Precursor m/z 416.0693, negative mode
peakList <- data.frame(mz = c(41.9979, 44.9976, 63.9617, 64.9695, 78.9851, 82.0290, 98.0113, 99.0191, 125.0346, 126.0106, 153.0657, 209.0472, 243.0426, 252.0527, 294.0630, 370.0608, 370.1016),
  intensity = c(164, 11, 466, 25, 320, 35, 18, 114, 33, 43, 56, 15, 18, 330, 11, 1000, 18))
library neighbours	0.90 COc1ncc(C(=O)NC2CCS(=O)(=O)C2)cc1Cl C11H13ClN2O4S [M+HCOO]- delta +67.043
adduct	[M+HCOO]-
candidate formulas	C12H12F2N7O3P (+1.0 ppm), C15H18ClN3O4S (+1.2 ppm), C14H18N3O5PS (+1.7 ppm); 74 CHNOPSFCl formulas within 5 ppm
formula	C15H18ClN3O4S
smiles	C1(=O)N(CC(=O)NC2CCS(=O)(=O)C2)CCN1c1cccc(Cl)c1
instrument	Orbitrap ID-X
collision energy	NCE 15/20/60 merged
